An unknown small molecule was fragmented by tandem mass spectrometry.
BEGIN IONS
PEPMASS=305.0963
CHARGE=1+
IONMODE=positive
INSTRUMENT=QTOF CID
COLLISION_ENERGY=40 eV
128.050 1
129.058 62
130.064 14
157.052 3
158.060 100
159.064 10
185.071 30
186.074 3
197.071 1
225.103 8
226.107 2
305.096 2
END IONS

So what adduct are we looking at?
[M+H]+
Neutral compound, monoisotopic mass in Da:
304.0882
Looking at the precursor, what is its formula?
C15H17N2O3S+
List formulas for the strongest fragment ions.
225.103 C14H13N2O+, 185.071 C11H9N2O+, 158.060 C10H8NO+, 129.058 C9H7N+
Formula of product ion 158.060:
C10H8NO+
Precursor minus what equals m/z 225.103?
CH4O2S
Assigned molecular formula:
C15H16N2O3S
Rings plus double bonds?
9
Which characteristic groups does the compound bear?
amide; benzene ring; pyridine; pyrrolidine
Give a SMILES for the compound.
c1ccc2ncccc2c1C(=O)N1CCC(S(C)(=O)=O)C1
